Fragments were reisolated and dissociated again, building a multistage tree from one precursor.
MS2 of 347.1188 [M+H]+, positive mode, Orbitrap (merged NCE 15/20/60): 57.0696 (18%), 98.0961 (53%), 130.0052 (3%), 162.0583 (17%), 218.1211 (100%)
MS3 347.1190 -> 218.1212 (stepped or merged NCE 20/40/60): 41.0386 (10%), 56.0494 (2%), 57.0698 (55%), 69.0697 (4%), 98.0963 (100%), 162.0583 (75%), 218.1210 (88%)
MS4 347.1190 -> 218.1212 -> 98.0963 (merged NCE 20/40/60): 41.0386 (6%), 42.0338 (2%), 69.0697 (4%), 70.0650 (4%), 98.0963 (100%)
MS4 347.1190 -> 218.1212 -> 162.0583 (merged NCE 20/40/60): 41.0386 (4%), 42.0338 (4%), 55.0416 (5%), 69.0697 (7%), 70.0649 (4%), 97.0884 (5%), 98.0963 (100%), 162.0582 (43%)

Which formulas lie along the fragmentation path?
C15H24ClN2O3S+ -(C5H4ClNO)-> C10H20NO2S+ -(C4H8O2S)-> C6H12N+
C15H24ClN2O3S+ -(C5H4ClNO)-> C10H20NO2S+ -(C4H8)-> C6H12NO2S+
formula: C15H23ClN2O3S
smiles: CC(C)CS(=O)(=O)N1CCC(COc2ccncc2Cl)CC1
